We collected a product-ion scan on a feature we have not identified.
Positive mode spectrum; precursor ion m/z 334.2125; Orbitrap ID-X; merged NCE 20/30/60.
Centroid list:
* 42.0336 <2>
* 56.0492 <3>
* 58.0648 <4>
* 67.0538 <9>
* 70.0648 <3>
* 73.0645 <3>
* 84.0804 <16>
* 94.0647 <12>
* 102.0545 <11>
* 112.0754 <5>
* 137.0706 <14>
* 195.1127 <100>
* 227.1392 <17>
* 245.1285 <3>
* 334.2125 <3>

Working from [M+H]+: M = 334.2125 - 1.0073 = 333.2052 Da.
Neutral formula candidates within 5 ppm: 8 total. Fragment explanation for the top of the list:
C18H27N3O3 -0.1 ppm, 100%
C11H27N9OS -2.1 ppm, 94%
C12H28N7O2P +3.0 ppm, 92%
m/z 102.0545 unexplained by C11H27N9OS; explained by C18H27N3O3 as C4H8NO2+.
Since C18H27N3O3 explains more fragment intensity than any rival, it was chosen (-0.1 ppm, RDBE 7).
Assign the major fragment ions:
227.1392 C11H19N2O3+, loss of C7H9N
195.1127 C10H15N2O2+, loss of C8H13NO
137.0706 C7H9N2O+, loss of C11H19NO2
102.0545 C4H8NO2+, loss of C14H20N2O
94.0647 C6H8N+, loss of C12H20N2O3
84.0804 C5H10N+, loss of C13H18N2O3; tetrahydropyridinium (piperidine type)
67.0538 C5H7+, loss of C13H21N3O3
Taken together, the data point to COCC(C)NC(=O)C1CCCN(C(=O)Nc2cccc(C)c2)C1 (C18H27N3O3).
